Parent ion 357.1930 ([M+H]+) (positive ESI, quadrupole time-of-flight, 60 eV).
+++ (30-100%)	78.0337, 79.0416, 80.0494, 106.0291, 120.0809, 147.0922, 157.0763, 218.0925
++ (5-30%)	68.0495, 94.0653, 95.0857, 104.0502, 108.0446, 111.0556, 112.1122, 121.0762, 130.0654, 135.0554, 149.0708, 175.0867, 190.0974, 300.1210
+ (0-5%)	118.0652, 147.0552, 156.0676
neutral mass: 356.1848
precursor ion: C19H25N4O3+
fragments: 218.0925 C11H12N3O2+, 157.0763 C10H9N2+, 147.0922 C9H11N2+, 120.0809 C8H10N+, 106.0291 C6H4NO+, 80.0494 C5H6N+, 79.0416 C5H5N+, 78.0337 C5H4N+
formula: C19H24N4O3
groups: amide, imide, urea, pyridine, pyrrolidine
smiles: c1cnccc1C(=O)N1CCC(N2C(=O)NC3(CCCCCC3)C2=O)C1
